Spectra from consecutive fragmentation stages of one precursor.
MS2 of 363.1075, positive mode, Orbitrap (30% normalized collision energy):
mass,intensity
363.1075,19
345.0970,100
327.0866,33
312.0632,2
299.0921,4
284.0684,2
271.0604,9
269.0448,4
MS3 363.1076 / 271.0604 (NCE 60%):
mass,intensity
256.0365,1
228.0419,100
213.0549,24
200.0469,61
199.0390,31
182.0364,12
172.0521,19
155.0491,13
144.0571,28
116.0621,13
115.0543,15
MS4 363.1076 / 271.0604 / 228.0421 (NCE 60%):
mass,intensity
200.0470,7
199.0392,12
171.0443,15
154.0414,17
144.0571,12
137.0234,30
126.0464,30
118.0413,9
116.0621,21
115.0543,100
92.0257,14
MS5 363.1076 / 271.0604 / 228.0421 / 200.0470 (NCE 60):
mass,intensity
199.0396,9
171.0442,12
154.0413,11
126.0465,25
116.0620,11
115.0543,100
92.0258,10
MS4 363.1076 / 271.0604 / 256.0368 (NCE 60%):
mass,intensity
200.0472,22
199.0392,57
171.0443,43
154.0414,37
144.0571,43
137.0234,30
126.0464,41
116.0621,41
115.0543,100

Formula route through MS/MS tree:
C18H19O8+, minus C3H8O3 gives C15H11O5+, minus C2H3O gives C13H8O4+, minus CO gives C12H8O3+
C18H19O8+, minus C3H8O3 gives C15H11O5+, minus CH3 gives C14H8O5+
{"adduct": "[M+H]+", "formula": "C18H18O8", "class": "Benzopyrans / 1-benzopyrans", "np_class": "Polyketides; Xanthones", "smiles": "c1cc(O)c2c(=O)c3c(OC)cc(O)c(C(CO)C(O)CO)c3oc2c1", "name": "Secosterigmatocystin", "reported_from": "Bipolaris sorokiniana, Aspergillus nidulans"}
